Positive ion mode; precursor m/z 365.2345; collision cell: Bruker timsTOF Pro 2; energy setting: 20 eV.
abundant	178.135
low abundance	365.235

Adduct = [M+H]+
Candidate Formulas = C22H28N4O (+2.5 ppm), C21H33ClN2O (-2.5 ppm), C14H29F5N4O (+2.9 ppm), C18H34ClFN2O2 (-5.7 ppm), C17H28F4N4 (+6.1 ppm); 29 CHNOPSFCl formulas within 10 ppm
Formula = C22H28N4O
Smiles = O=C(NC(Cc1ccccc1)C1CC1)N1CCN(Cc2ccccn2)CC1
Name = N-(1-cyclopropyl-2-phenylethyl)-4-[(pyridin-2-yl)methyl]piperazine-1-carboxamide
